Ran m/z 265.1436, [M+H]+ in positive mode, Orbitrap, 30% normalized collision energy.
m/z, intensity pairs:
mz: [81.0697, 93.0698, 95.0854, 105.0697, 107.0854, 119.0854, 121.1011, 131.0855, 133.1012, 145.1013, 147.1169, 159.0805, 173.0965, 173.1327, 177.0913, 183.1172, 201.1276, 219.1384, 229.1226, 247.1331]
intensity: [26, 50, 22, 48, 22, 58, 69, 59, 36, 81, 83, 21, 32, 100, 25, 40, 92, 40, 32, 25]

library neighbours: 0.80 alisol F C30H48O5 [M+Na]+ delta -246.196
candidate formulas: C15H20O4 (+0.6 ppm), C12H21FO5 (-3.7 ppm), C8H17F5N4 (-3.8 ppm); 8 CHNOPSFCl formulas within 5 ppm
formula: C15H20O4
fragments: 201.1276 C14H17O+; 173.1327 C13H17+; 147.1169 C11H15+; 145.1013 C11H13+; 121.1011 C9H13+
rdbe: 6
class: Terpene lactones
smiles: C=C1C(=O)OCC1CC=C(C)CC1CC(C)C(=O)O1
name: (4R)-3-methylidene-4-[(E)-3-methyl-4-(4-methyl-5-oxooxolan-2-yl)but-2-enyl]oxolan-2-one
